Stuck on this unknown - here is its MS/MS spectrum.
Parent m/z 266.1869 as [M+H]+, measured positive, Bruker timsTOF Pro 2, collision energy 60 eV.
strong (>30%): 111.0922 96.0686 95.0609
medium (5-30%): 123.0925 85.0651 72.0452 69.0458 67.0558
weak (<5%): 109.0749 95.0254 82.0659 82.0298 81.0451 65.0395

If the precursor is [M+H]+, then M = 266.1869 - 1.0073 = 265.1796 Da.
Filtering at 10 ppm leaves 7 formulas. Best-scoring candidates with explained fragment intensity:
C7H23N9S -0.3 ppm, 63%
C11H24FN3O3 -2.1 ppm, 12%
C14H23N3O2 +2.2 ppm, 100%
C12H28NO3P -4.0 ppm, 42%
C7H20FN9O +8.1 ppm, 64%
Final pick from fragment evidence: C14H23N3O2, at +2.2 ppm, RDBE 5.
Formulas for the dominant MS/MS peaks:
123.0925 C7H11N2+, loss of C7H13NO2
111.0922 C6H11N2+, loss of C8H13NO2
96.0686 C5H8N2+, loss of C9H16NO2
95.0609 C5H7N2+, loss of C9H17NO2
85.0651 C5H9O+, loss of C9H15N3O
72.0452 C3H6NO+, loss of C11H18N2O
69.0458 C3H5N2+, loss of C11H19NO2
67.0558 C5H7+, loss of C9H17N3O2
65.0395 C5H5+, loss of C9H19N3O2
Pieces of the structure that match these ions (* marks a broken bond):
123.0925 *Cn1ccnc1C(C)C
111.0922 *n1ccnc1C(C)C
85.0651 *C1CCCOC1
72.0452 *CCC(=O)N*
Identified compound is N-[(3R)-oxan-3-yl]-3-[2-(propan-2-yl)-1H-imidazol-1-yl]propanamide; C14H23N3O2; CC(C)c1nccn1CCC(=O)NC1CCCOC1
